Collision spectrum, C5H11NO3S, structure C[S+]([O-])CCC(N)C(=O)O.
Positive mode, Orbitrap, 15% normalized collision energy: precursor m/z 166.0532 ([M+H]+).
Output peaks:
74.0234 ... 100%
75.0260 ... 29%
56.0493 ... 26%
166.0533 ... 23%
149.0267 ... 19%
102.0547 ... 17%
